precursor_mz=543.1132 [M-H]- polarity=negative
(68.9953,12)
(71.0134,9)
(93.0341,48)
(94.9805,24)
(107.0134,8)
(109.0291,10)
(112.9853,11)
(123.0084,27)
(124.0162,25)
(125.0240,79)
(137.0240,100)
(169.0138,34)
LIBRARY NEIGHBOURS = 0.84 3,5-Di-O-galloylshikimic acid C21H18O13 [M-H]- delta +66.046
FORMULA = C26H24O13
CLASS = Organooxygen compounds / Carbohydrates and carbohydrate conjugates
SMILES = OC1C(O)C(COC(=O)c2ccc(O)cc2)OC(Oc2ccc(O)cc2)C1OC(=O)c1cc(O)c(O)c(O)c1
NAME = hyemaloside B
INSTRUMENT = Orbitrap ID-X
COLLISION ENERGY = 60% (normalized)
